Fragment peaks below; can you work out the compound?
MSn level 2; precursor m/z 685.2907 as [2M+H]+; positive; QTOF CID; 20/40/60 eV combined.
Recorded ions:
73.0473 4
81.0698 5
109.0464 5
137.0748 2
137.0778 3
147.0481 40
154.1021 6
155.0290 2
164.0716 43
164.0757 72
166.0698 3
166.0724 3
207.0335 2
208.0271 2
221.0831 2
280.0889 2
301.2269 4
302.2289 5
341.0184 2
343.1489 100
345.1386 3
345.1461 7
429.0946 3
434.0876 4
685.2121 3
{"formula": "C16H23FN2O3S", "groups": "sulfone; urea; benzene ring; aryl fluoride", "smiles": "S1(=O)(=O)CCC(CNC(=O)NC(C)Cc2ccc(F)cc2)CC1"}
